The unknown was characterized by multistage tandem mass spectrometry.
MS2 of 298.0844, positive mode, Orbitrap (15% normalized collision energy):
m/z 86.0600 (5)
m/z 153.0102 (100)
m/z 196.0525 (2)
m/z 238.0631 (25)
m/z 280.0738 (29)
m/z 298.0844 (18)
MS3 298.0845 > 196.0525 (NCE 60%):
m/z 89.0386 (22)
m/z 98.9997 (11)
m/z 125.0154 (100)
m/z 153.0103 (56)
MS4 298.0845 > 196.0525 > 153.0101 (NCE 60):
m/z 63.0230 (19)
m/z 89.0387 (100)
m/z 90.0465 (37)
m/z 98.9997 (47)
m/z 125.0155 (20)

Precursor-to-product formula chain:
C14H17ClNO4+ -(C4H6O3)-> C10H11ClNO+ -(C2H5N)-> C8H6ClO+
Adduct: [M+H]+
Formula: C14H16ClNO4
Smiles: Cc1cccc(C(=O)N2CCOCC2CC(=O)O)c1Cl
